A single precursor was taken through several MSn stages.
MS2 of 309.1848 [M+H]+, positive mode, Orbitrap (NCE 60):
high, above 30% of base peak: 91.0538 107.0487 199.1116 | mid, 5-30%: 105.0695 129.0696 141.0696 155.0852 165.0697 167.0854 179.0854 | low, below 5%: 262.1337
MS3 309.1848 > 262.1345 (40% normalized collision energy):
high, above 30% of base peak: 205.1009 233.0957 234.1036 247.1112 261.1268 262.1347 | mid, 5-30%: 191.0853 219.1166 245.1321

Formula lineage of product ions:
C21H25O2+ -(C2H7O)-> C19H18O+
Formula: C21H24O2
Smiles: C#CC1(O)CCC2C3CCC4=CC(=O)CCC4=C3C=CC21CC
Name: Gestrinone
